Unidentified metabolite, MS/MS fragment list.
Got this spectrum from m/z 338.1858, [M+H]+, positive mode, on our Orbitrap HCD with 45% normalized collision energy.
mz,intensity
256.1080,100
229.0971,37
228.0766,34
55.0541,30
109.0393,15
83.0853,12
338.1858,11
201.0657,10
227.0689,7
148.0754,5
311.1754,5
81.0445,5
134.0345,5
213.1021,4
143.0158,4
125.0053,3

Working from [M+H]+: M = 338.1858 - 1.0073 = 337.1785 Da.
With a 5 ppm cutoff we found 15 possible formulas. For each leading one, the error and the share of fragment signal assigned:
C10H21F2N9O2 -0.3 ppm, 91%
C20H23N3O2 -1.5 ppm, 97%
C11H25FN7O2P -1.8 ppm, 88%
Preferred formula C20H23N3O2 -- -1.5 ppm, RDBE 11, strongest fragment support.
Key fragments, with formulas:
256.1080 C14H14N3O2+, loss of C6H10
228.0766 C12H10N3O2+, loss of C8H14
227.0689 C12H9N3O2+, loss of C8H15
83.0853 C6H11+, loss of C14H13N3O2
55.0541 C4H7+, loss of C16H17N3O2
Structural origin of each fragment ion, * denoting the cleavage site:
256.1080 *n1ccn2nc(-c3ccc(OCC)cc3)cc2c1=O
228.0766 *Oc1ccc(-c2cc3c(=O)n(*)ccn3n2)cc1
227.0689 *Oc1ccc(-c2cc3c(=O)n(*)ccn3n2)cc1
83.0853 *CC1CCCC1
All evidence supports C20H23N3O2 with the connectivity CCOc1ccc(-c2cc3c(=O)n(CC4CCCC4)ccn3n2)cc1.
